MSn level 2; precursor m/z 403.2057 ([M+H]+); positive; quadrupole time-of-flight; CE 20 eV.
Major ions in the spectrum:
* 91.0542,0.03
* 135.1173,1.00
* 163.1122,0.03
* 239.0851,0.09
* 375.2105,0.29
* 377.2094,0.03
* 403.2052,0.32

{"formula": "C22H30N2O3S", "smiles": "O=C(N1CCN(S(=O)(=O)Cc2ccccc2)CC1)C12CC3CC(CC(C3)C1)C2"}
